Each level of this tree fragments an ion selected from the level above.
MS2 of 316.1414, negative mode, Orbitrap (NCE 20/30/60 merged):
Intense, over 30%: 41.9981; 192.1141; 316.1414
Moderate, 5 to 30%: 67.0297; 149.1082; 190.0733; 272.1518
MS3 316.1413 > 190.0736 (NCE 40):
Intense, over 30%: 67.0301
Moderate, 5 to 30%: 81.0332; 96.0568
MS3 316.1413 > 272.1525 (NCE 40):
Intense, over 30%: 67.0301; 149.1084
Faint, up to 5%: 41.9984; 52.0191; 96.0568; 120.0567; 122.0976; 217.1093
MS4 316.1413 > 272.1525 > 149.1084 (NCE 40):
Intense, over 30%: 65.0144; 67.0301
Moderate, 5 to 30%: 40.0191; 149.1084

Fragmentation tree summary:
C15H18N5O3- -(C7H10O2)-> C8H8N5O-
C15H18N5O3- -(CO2)-> C14H18N5O- -(C5H5N3O)-> C9H13N2-
1. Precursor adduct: [M-H]-
2. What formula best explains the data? C15H19N5O3
3. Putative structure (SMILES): c1c(C(=O)Nc2ccn(CC(=O)O)n2)cnn1C1CCCCC1
4. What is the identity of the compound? 2-[3-(1-cyclohexyl-1H-pyrazole-4-amido)-1H-pyrazol-1-yl]acetic acid
